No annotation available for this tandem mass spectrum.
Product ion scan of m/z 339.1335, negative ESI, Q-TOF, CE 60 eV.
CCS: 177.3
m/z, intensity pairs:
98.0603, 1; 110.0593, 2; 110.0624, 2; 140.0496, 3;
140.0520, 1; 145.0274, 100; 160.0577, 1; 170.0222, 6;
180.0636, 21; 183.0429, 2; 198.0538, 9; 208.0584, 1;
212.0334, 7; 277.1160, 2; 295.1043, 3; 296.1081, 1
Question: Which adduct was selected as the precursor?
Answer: [M-H]-
Question: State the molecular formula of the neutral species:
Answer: C17H19F3N2O2
Question: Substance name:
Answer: (2R)-1-acetyl-N-{1-[4-(trifluoromethyl)phenyl]cyclopropyl}pyrrolidine-2-carboxamide
Question: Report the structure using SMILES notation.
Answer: CC(=O)N1CCCC1C(=O)NC1(c2ccc(C(F)(F)F)cc2)CC1
